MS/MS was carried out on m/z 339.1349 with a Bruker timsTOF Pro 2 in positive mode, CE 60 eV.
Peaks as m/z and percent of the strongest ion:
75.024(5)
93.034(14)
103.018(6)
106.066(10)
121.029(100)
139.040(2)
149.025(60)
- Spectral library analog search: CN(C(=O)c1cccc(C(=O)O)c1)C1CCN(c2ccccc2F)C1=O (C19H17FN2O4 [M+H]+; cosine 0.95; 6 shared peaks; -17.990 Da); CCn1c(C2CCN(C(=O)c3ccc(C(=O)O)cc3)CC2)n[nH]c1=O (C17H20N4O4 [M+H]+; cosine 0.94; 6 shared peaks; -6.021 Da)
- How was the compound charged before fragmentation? [M+H]+
- Formula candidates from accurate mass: C19H18N2O4 (+2.9 ppm), C19H18F4O (-5.2 ppm), C19H21ClF2O (+8.1 ppm); 70 CHNOPSFCl formulas within 10 ppm
- Assigned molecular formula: C19H18N2O4
- Can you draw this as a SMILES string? CN(C(=O)c1cccc(C(=O)O)c1)C1CCN(c2ccccc2)C1=O
